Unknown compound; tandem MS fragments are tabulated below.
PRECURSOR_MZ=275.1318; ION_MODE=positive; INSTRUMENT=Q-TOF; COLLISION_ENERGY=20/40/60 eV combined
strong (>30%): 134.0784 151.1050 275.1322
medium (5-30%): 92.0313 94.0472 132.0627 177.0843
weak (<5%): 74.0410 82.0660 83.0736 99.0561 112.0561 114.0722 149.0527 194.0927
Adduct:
[M+H]+
State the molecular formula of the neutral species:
C11H16F2N4O2
Proposed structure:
Cc1nocc1NC(=O)NC1CCN(CC(F)F)C1
